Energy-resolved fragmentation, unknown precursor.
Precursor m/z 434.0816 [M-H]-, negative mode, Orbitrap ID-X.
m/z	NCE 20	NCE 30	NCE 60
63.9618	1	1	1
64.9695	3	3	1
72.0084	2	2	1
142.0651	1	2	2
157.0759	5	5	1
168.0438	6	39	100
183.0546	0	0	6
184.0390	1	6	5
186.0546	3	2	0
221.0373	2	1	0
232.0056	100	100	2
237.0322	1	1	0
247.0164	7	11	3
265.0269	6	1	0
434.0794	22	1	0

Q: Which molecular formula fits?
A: C22H17N3O5S
Q: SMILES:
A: C1(=O)Nc2ccc(S(=O)(=O)NC(Cc3c[nH]c4ccccc34)C(=O)O)c3cccc1c23
Q: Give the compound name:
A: N-[(2-oxo-1,2-dihydrobenzo[cd]indol-6-yl)sulfonyl]tryptophan
